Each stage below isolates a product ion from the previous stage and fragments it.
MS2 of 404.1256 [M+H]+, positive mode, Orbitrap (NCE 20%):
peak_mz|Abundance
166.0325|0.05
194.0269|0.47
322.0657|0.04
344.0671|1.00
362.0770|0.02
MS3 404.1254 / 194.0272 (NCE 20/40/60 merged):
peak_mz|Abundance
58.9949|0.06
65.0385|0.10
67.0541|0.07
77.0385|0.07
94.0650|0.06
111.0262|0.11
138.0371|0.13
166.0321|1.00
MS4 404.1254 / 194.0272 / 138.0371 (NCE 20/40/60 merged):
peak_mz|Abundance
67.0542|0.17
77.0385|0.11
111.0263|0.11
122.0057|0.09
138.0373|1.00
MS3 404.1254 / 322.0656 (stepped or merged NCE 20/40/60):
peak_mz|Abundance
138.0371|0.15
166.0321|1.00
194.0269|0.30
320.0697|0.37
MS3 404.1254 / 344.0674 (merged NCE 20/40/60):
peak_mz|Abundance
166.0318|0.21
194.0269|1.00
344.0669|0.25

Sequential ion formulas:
C17H21F3N3O3S+, minus C8H13F3N2O gives C9H8NO2S+, minus C2O2 gives C7H8NS+
C17H21F3N3O3S+, minus C3H8F2 gives C14H13FN3O3S+
C17H21F3N3O3S+, minus C3H8O gives C14H13F3N3O2S+
Question: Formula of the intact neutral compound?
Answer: C17H20F3N3O3S
Question: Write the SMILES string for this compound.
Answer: Cc1sc(NC(=O)Cn2nc(C(F)(F)F)cc2C)c(C(=O)OC(C)C)c1C
